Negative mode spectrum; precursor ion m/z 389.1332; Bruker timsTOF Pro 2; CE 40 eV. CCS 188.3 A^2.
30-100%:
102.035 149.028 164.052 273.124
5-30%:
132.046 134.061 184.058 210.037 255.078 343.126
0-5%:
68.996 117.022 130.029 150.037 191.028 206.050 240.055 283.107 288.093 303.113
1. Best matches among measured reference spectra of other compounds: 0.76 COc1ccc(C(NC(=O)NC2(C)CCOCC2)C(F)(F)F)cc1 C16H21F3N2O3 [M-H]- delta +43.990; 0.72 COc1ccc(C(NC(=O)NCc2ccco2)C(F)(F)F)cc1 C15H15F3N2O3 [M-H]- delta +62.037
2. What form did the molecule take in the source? [M+HCOO]-
3. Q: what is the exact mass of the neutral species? 344.1348
4. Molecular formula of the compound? C16H19F3N2O3
5. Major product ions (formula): 343.126 C16H18F3N2O3-, 273.124 C15H17N2O3-, 210.037 C10H6F2NO2-, 184.058 C9H8F2NO-, 164.052 C9H7FNO-, 134.061 C8H8NO-, 132.046 C8H6NO-
6. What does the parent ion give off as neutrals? CH2O2 (formic acid from the adduct) to 343.126
7. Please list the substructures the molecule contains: methoxy, urea, benzene ring, trifluoromethyl
8. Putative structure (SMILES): COc1ccc(C(NC(=O)NC2CC3CCC2O3)C(F)(F)F)cc1
9. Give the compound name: 3-{7-oxabicyclo[2.2.1]heptan-2-yl}-1-[2,2,2-trifluoro-1-(4-methoxyphenyl)ethyl]urea
